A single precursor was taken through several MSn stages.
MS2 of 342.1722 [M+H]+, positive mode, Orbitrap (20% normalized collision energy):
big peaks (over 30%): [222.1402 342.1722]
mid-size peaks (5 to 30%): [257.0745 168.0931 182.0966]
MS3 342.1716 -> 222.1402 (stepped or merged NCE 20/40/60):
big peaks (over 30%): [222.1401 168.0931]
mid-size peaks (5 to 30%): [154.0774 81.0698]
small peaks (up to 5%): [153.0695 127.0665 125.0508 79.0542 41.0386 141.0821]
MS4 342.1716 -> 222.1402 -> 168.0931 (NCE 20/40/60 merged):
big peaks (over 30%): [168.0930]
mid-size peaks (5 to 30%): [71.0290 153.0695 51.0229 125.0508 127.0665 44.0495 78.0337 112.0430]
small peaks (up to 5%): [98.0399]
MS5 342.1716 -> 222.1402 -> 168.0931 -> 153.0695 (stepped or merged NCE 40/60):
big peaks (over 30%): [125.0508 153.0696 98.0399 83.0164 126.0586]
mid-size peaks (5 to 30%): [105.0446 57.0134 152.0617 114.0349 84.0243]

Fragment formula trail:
C18H21FN5O+ -(C6H4N2O)-> C12H17FN3+ -(C4H6)-> C8H11FN3+ -(CH3)-> C7H8FN3+
What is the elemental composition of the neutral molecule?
C18H20FN5O
SMILES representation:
CCc1ncnc(N2CCCC(COc3cc(C#N)ccn3)C2)c1F
